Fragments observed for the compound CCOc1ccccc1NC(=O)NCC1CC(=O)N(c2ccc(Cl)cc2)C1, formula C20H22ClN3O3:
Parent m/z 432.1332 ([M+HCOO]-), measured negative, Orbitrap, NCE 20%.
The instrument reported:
m/z = 41.998 44.998 108.045 136.076 223.063 249.043 386.127
intensity = 3 14 3 4 100 9 6
assignment = [CNO-] - [C6H6NO-] - - [C12H10ClN2O2-] [C20H21ClN3O3-]
